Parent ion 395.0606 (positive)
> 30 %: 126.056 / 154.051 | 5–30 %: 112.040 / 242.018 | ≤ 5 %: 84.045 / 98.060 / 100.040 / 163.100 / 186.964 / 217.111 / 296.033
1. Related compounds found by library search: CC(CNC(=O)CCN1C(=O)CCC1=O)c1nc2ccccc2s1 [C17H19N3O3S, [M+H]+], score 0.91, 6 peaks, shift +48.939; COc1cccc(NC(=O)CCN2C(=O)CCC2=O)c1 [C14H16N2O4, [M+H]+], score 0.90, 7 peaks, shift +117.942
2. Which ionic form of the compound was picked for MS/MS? [M+H]+
3. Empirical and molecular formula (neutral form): C17H19BrN2O4
4. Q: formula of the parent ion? C17H20BrN2O4+
5. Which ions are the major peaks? 154.051 C7H8NO3+, 126.056 C6H8NO2+, 112.040 C5H6NO2+
6. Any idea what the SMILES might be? CC1(C)CN(C(=O)CCN2C(=O)CCC2=O)c2ccc(Br)cc2O1
7. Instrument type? Bruker timsTOF Pro 2
8. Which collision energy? 40 eV
9. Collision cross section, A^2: 186.4
